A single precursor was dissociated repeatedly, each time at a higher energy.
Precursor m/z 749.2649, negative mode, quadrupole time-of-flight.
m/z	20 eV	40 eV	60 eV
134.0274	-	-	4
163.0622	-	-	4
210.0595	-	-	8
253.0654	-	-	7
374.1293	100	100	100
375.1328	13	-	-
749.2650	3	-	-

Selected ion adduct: [2M-H]-
Peak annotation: 374.1293 C17H20N5O3S-
State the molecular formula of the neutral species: C17H21N5O3S
Substance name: 3-[(cyclopropylmethyl)sulfamoyl]-N-{5H,6H,7H,8H-[1,2,4]triazolo[1,5-a]pyridin-6-yl}benzamide
Annotation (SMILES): O=C(NC1CCc2ncnn2C1)c1cccc(S(=O)(=O)NCC2CC2)c1
